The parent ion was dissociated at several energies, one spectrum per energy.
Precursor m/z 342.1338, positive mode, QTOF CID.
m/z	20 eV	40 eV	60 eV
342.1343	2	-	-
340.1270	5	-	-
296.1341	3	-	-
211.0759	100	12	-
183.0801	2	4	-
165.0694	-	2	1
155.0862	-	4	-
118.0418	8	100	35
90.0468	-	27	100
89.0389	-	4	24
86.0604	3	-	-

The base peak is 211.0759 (C14H11O2+) when the collision energy is low and 90.0468 (C7H6+) when it is high.
Which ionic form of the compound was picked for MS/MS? [M+H]+
What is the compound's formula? C19H19NO5
Connectivity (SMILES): O=C(O)C1COCCN1C(=O)c1ccc(COc2ccccc2)cc1
